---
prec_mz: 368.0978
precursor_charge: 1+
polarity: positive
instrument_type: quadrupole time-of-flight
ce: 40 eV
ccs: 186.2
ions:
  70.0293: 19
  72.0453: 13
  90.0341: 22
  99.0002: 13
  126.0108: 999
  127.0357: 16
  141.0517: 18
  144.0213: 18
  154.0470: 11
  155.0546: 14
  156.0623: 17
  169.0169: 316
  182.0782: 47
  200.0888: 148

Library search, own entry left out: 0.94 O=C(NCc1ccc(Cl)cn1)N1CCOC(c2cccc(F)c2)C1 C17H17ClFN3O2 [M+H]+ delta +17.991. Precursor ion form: [M+H]+. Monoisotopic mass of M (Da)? 367.0899. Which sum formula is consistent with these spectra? C17H16ClF2N3O2. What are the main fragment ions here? 200.0888 C10H12F2NO+; 182.0782 C10H10F2N+. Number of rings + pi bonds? 10. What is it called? N-[(5-chloropyridin-2-yl)methyl]-2-(2,4-difluorophenyl)morpholine-4-carboxamide. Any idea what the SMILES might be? O=C(NCc1ccc(Cl)cn1)N1CCOC(c2ccc(F)cc2F)C1.
